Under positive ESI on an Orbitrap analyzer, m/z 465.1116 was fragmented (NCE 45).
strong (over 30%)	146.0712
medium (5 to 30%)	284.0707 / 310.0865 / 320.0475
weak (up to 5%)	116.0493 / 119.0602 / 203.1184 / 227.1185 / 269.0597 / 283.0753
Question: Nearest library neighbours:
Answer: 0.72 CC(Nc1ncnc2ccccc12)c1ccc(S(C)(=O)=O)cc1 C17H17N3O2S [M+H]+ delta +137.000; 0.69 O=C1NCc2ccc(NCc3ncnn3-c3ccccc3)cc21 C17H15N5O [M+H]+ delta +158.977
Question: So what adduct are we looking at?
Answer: [M+H]+
Question: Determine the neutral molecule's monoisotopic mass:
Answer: 464.1031
Question: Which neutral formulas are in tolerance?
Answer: C12H18ClF5N10S (-0.4 ppm), C17H30Cl2O8S (+1.0 ppm), C22H18Cl2N8 (+2.5 ppm); 197 CHNOPSFCl formulas within 5 ppm
Question: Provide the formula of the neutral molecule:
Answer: C22H18Cl2N8
Question: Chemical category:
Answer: Diazines / Pyrimidines and pyrimidine derivatives
Question: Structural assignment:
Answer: Cc1cnc(-c2cnc(NCCNc3ccc(C#N)cn3)nc2-c2ccc(Cl)cc2Cl)[nH]1
